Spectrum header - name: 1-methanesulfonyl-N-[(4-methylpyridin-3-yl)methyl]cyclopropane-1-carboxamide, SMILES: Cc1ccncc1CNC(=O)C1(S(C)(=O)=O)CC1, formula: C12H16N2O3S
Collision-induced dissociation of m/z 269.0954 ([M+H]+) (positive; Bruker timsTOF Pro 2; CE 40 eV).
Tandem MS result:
# m/z|intensity
106.0658|100
121.0766|35
77.0395|8
79.0551|8
94.0659|8
147.0115|6
149.0715|3
132.0815|2
78.0345|2
Ion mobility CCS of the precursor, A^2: 160.8
